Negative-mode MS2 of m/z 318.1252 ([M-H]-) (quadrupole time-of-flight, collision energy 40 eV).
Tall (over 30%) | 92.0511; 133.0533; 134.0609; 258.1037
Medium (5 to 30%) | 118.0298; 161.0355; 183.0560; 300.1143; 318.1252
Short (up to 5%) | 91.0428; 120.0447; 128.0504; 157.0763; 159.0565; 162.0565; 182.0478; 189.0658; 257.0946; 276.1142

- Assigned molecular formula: C19H17N3O2
- Identify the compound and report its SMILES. CC(=O)Nc1ccc(C(=O)NCc2nccc3ccccc23)cc1
